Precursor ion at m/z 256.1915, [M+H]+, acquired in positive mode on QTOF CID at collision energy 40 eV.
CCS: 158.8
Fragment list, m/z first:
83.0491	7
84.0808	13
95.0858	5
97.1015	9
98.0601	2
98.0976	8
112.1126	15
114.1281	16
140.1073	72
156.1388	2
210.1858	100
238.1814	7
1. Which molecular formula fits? C14H25NO3
2. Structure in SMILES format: CCC1CCCN(C(=O)CC(C)(C)CC(=O)O)C1
3. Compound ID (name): 5-(3-ethylpiperidin-1-yl)-3,3-dimethyl-5-oxopentanoic acid
